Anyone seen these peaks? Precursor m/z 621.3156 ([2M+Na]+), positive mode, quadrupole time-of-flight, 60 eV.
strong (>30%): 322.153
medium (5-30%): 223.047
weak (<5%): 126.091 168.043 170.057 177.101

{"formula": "C17H21N3O2", "precursor_ion": "C34H42N6NaO4+", "smiles": "CC(C)C1CCN1C(=O)NCc1cc(-c2ccccc2)on1", "name": "N-[(5-phenyl-1,2-oxazol-3-yl)methyl]-2-(propan-2-yl)azetidine-1-carboxamide"}
